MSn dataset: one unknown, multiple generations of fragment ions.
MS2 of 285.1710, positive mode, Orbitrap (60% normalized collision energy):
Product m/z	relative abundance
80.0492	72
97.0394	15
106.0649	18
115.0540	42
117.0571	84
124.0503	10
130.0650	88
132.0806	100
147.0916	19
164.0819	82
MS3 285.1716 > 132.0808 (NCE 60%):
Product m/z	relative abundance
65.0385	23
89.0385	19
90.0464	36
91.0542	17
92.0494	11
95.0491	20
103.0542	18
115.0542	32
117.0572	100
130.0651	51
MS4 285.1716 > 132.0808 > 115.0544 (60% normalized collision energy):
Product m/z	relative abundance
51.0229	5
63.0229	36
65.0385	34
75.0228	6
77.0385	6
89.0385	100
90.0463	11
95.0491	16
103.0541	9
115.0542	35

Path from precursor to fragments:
C16H21N4O+ -(C7H11N3O)-> C9H10N+ -(H3N)-> C9H7+
1. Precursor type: [M+H]+
2. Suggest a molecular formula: C16H20N4O
3. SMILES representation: CC(C)Oc1nccnc1N1CCCC1c1cccnc1
